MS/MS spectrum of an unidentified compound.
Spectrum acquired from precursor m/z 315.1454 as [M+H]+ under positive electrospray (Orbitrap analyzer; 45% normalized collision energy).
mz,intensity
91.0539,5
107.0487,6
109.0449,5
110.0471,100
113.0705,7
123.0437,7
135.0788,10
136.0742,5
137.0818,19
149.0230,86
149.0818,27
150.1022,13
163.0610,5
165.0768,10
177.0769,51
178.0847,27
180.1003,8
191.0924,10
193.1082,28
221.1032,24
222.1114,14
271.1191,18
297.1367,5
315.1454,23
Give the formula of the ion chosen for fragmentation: C16H19N4O3+
The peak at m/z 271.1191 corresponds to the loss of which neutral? C2H4O
Which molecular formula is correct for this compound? C16H18N4O3
Note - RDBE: 10
Predicted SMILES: C(Oc1ccccc1)C(=O)Nc1cnc(N2CCOCC2)nc1
What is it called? N-[2-(MORPHOLIN-4-YL)PYRIMIDIN-5-YL]-2-PHENOXYACETAMIDE
